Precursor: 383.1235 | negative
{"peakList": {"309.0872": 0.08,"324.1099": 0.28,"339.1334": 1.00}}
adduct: [M-H]-
neutral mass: 384.1321
formula: C20H20N2O6
fragments: 339.1334 C19H19N2O4-, 324.1099 C18H16N2O4-, 309.0872 C17H13N2O4-
smiles: COc1cc2cc(C(=O)NC(C(=O)O)c3ccccc3)[nH]c2c(OC)c1OC
instrument: Orbitrap ID-X
collision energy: NCE 15%
